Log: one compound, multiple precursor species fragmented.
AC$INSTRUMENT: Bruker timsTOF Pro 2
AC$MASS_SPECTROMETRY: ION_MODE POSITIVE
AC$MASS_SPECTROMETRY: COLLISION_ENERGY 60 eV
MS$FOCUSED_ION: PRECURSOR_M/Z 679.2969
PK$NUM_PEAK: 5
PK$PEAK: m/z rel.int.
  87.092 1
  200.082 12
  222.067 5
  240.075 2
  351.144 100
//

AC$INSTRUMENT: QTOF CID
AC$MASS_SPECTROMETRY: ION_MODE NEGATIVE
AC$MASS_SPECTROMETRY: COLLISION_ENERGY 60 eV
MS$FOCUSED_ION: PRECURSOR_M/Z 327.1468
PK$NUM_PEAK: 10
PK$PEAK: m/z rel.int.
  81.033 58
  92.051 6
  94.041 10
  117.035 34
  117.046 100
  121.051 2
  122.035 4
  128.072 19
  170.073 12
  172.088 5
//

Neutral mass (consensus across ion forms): 328.1538 from 679.2969 as [2M+Na]+, 328.1541 from 327.1468 as [M-H]-
{"formula": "C17H20N4O3", "fragments": "from the [2M+Na]+ precursor, 351.144 C17H20N4NaO3+, 222.067 C13H8N3O+, 200.082 C11H10N3O+", "smiles": "O=C(CCc1nncn1-c1ccccc1)N1CCC(C)(C(=O)O)C1"}
